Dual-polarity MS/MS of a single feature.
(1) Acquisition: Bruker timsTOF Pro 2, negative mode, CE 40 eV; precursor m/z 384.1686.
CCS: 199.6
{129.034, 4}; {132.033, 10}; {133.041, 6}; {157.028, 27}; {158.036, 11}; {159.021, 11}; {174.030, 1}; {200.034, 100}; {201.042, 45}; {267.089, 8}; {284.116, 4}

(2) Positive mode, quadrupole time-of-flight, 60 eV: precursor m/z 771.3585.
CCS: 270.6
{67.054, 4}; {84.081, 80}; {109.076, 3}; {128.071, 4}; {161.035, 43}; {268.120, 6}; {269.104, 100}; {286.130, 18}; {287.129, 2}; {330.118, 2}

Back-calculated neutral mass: 385.1759 from 384.1686 as [M-H]-; 385.1756 from 771.3585 as [2M+H]+.
1. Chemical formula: C19H23N5O4
2. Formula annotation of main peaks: from the [M-H]- precursor, 267.089 C14H11N4O2-; 201.042 C9H5N4O2-; 159.021 C8H3N2O2-; 158.036 C8H4N3O-; 133.041 C7H5N2O-
3. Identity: tert-butyl N-{1-[5-(2-oxo-2,3-dihydro-1H-1,3-benzodiazol-4-yl)-1,2,4-oxadiazol-3-yl]cyclopentyl}carbamate
4. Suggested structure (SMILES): CC(C)(C)OC(=O)NC1(c2noc(-c3cccc4[nH]c(=O)[nH]c34)n2)CCCC1
